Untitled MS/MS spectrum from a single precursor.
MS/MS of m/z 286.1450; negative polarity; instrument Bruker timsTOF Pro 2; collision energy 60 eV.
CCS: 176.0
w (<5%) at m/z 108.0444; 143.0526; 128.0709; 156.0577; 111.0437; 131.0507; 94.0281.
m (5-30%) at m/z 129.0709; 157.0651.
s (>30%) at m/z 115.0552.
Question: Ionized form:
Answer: [M-H]-
Question: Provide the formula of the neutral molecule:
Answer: C17H21NO3
Question: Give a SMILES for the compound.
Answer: Cc1ccccc1C1CC1C(=O)NC(C)(C(=O)O)C1CC1
